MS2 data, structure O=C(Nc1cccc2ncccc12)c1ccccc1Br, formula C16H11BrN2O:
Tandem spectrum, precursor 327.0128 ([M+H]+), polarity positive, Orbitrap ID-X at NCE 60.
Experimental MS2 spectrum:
182.9452 <1.00> <C7H4BrO+> | 144.0689 <0.48> <C9H8N2+> | 146.0608 <0.44> | 94.0416 <0.10> | 117.0578 <0.08> | 118.0656 <0.05> | 145.0768 <0.04> <C9H9N2+> | 171.0563 <0.03> <C10H7N2O+>
